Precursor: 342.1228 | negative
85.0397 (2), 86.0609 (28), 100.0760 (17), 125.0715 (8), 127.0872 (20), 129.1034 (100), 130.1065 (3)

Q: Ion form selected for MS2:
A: [M+HCOO]-
Q: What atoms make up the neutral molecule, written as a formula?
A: C14H20ClN3O2
Q: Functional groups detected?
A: amide, urea, benzene ring, aryl chloride
Q: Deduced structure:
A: c1cccc(Cl)c1CNC(=O)NCCNC(=O)C(C)C
Q: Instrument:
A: Bruker timsTOF Pro 2
Q: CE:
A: 60 eV
Q: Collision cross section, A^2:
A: 183.7
